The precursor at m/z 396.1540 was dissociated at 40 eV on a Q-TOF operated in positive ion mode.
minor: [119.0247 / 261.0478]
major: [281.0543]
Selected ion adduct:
[M+H]+
Give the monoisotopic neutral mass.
395.1457
Formulas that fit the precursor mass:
C19H20F3N3O3 (+2.7 ppm), C15H26ClF4NO4 (-4.9 ppm), C13H29Cl2F2N5S (-5.5 ppm), C10H24ClF2N7O5 (-7.2 ppm); 128 CHNOPSFCl formulas within 10 ppm
Which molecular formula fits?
C19H20F3N3O3
Note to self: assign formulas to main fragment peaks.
281.0543 C13H8F3N2O2+
Suggested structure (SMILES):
CN(CC1CC(O)C1)C(=O)Nc1ccc(Oc2ccc(C(F)(F)F)cc2)nc1
